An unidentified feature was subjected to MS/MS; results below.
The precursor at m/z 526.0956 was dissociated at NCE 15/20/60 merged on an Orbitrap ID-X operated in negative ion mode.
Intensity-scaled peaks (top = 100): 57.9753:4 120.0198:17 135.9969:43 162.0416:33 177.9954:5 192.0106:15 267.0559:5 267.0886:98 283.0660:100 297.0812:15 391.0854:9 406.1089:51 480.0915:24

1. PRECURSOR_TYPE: [M+HCOO]-
2. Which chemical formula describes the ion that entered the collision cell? C24H21ClN5O5S-
3. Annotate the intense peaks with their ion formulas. 480.0915 C23H19ClN5O3S-, 297.0812 C15H13N4OS-, 283.0660 C14H11N4OS-, 57.9753 CNS-
4. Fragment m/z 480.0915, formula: C23H19ClN5O3S-
5. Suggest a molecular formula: C23H20ClN5O3S
6. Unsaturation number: 16
7. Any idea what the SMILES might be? COc1ccc(NC(=O)CSc2nc3nccnc3c(=O)n2Cc2ccc(C)cc2)cc1Cl
8. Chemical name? N-(3-chloro-4-methoxyphenyl)-2-({3-[(4-methylphenyl)methyl]-4-oxo-3,4-dihydropteridin-2-yl}sulfanyl)acetamide
